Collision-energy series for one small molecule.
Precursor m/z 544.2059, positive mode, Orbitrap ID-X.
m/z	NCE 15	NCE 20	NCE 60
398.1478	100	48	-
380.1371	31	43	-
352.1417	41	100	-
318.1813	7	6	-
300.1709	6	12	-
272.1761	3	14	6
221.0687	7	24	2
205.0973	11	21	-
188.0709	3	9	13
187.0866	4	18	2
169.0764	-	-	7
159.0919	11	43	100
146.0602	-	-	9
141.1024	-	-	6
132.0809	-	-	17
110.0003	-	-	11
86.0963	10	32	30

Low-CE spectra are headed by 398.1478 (C17H25N3O6P+); high-CE spectra are headed by 159.0919 (C10H11N2+).
Q: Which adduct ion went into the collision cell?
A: [M+H]+
Q: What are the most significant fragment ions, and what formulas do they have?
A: 398.1478 C17H25N3O6P+, 380.1371 C17H23N3O5P+, 352.1417 C16H23N3O4P+, 300.1709 C17H22N3O2+, 272.1761 C16H22N3O+, 221.0687 C7H14N2O4P+, 205.0973 C11H13N2O2+, 188.0709 C11H10NO2+
Q: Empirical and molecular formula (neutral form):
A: C23H34N3O10P
Q: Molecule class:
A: Organic acids and derivatives > Carboxylic acids and derivatives > Amino acids, peptides, and analogues
Q: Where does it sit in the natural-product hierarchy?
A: Amino acids and Peptides; Small peptides
Q: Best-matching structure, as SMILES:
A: OC1C(O)C(C)OC(OP(=O)(O)NC(CC(C)C)C(=O)NC(Cc2c[nH]c3ccccc23)C(=O)O)C1O
Q: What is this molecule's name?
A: phosphoramidon
